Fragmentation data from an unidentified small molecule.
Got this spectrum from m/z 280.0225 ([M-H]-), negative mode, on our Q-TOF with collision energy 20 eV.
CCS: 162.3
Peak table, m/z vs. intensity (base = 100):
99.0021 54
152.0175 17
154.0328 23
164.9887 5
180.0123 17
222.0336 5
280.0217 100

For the [M-H]- case the neutral comes to 280.0225 + 1.0073 = 281.0298 Da.
The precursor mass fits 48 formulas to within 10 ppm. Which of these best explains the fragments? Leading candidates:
C11H11N3O2S2 +1.8 ppm, 100%
C8H12FN3O3S2 -2.3 ppm, 96%
C10H13ClFNO3S +3.2 ppm, 100%
C8H9F2N3O4S +5.7 ppm, 100%
Result: C11H11N3O2S2 (+1.8 ppm, RDBE 8). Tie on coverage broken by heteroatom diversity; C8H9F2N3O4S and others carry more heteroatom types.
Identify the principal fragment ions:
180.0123 C8H6NO2S-, loss of C3H4N2S
164.9887 C7H3NO2S-, loss of C4H7N2S
154.0328 C7H8NOS-, loss of C4H2N2OS
152.0175 C7H6NOS-, loss of C4H4N2OS
99.0021 C3H3N2S-, loss of C8H7NO2S
Which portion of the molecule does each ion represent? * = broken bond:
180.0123 *C(=O)CN(C)C(=O)c1ccsc1
164.9887 *C(=O)CN(*)C(=O)c1ccsc1
154.0328 *CN(C)C(=O)c1ccsc1
152.0175 *CN(C)C(=O)c1ccsc1
The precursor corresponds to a C11H11N3O2S2 species with structure CN(CC(=O)Nc1nccs1)C(=O)c1ccsc1.
